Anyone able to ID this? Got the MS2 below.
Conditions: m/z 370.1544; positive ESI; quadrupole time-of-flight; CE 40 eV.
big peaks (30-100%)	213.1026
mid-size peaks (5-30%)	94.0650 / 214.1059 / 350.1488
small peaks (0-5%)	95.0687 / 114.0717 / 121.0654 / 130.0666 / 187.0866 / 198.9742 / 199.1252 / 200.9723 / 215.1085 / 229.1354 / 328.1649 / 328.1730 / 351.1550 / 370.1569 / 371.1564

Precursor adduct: [M+Na]+. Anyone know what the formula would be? C18H22FN3O3. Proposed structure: N#Cc1ccccc1OCCN1CC(F)CC1C(=O)N1CCOCC1.
